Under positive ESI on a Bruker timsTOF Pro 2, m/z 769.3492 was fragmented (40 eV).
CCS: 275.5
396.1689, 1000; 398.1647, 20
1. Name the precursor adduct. [2M+Na]+
2. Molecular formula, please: C23H23N3O2
3. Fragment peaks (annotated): 396.1689 C23H23N3NaO2+
